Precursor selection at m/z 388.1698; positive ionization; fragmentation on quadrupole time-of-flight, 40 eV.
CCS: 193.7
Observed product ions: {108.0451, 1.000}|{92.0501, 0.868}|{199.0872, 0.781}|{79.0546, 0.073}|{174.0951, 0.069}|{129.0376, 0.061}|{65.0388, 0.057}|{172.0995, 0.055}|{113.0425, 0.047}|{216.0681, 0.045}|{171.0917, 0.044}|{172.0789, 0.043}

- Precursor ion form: [M+H]+
- What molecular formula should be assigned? C20H25N3O3S
- SMILES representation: Cc1c[nH]cc1C(=O)N1CCOC2(CCS(=O)(=Nc3ccccc3)CC2)C1
